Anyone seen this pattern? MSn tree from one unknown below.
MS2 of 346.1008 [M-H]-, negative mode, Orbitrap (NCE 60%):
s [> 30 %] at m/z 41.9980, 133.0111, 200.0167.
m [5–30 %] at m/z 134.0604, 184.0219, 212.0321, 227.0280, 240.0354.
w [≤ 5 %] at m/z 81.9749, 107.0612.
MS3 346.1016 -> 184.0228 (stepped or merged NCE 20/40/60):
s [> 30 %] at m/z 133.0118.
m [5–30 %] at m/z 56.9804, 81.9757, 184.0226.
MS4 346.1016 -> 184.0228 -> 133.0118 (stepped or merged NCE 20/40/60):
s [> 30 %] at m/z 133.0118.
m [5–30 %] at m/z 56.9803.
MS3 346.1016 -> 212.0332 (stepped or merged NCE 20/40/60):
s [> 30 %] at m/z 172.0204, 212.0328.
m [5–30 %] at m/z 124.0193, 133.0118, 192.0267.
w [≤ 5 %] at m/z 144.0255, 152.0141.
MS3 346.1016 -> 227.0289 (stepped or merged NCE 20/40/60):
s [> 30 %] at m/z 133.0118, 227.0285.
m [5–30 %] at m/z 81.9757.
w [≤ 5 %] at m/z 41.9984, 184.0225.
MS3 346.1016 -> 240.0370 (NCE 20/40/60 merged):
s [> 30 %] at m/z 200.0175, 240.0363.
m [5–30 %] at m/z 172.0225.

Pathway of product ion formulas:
C20H16N3OS- -(C8H9N)-> C12H7N2OS-
C20H16N3OS- -(C7H8N)-> C13H8N2OS-
formula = C20H17N3OS
smiles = c1cccc(-c2csc3nc(CNc4cccc(C)c4)[nH]c(=O)c23)c1
